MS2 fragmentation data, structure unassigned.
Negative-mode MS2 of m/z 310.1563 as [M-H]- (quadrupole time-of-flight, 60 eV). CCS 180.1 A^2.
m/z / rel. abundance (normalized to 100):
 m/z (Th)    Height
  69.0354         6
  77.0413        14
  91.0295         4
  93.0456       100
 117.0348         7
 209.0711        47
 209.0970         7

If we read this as [M-H]-, the neutral should be 310.1563 + 1.0073 = 311.1636 Da.
Considering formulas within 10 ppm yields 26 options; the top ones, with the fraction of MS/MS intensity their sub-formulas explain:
C18H21N3O2 +0.6 ppm, 100%
C11H18FN9O +5.6 ppm, 100%
C14H17N9 +9.3 ppm, 97%
Result: C18H21N3O2 (+0.6 ppm, RDBE 10). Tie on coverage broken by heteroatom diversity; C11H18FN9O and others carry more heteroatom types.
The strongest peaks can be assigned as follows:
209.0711 C13H9N2O-, loss of C5H11NO
117.0348 C8H5O-, loss of C10H15N3O
93.0456 C5H5N2-, loss of C13H15NO2
91.0295 C5H3N2-, loss of C13H17NO2
77.0413 C6H5-, loss of C12H15N3O2
69.0354 C4H5O-, loss of C14H15N3O
The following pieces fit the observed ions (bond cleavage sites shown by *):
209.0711 *C(C(=O)Nc1cccnc1)c1ccccc1
117.0348 *C(=O)C(*)c1ccccc1
93.0456 *Nc1cccnc1
91.0295 *Nc1cccnc1
The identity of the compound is C1CC(O)CCN1C(C(=O)Nc1cccnc1)c1ccccc1, formula C18H21N3O2.
Be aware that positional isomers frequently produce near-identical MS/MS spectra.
